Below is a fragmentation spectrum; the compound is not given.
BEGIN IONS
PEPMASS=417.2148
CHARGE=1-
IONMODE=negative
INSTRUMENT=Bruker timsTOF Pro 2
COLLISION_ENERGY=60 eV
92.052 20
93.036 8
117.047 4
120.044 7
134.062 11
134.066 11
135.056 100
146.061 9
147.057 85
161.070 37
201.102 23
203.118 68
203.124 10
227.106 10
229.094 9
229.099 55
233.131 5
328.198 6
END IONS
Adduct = [M+HCOO]-
Formula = C20H28N4O3
Smiles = CC1CCCN(C(=O)C2CCN(C(=O)c3cccc(NC(N)=O)c3)CC2)C1
